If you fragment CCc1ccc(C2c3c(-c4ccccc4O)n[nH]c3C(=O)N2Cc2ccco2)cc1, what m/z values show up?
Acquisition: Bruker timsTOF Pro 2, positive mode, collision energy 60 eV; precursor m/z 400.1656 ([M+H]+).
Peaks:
| M/Z | Abundance (%) | assignment |
| :-: | :-: | :-: |
| 81.0338 | 57 | C5H5O+ |
| 91.0547 | 23 | C7H7+ |
| 119.0861 | 100 | C9H11+ |
| 120.0448 | 33 | C7H6NO+ |
| 133.0653 | 15 |  |
| 160.0762 | 29 | C10H10NO+ |
| 184.0764 | 20 | C12H10NO+ |
| 247.0861 | 19 | C16H11N2O+ |
| 248.0953 | 14 | C16H12N2O+ |
| 260.0973 | 21 | C17H12N2O+ |
| 261.1027 | 12 | C17H13N2O+ |
| 275.1192 | 15 | C18H15N2O+ |
| 276.0942 | 21 |  |
| 288.0968 | 13 |  |
| 289.0992 | 26 |  |
| 303.1132 | 14 | C19H15N2O2+ |
